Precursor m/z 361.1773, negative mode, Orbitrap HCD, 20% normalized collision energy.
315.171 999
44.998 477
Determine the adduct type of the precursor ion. [M+HCOO]-
Formula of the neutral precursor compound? C18H24N2O3
Fragmentation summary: 315.171 C18H23N2O3-
Losses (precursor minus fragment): CH2O2 (formic acid from the adduct) to 315.171
Compound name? N-[1-(2-METHOXYETHYL)-2-OXO-1,2,3,4-TETRAHYDROQUINOLIN-6-YL]CYCLOPENTANECARBOXAMIDE
Annotated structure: COCCN1C(=O)CCc2cc(NC(=O)C3CCCC3)ccc21
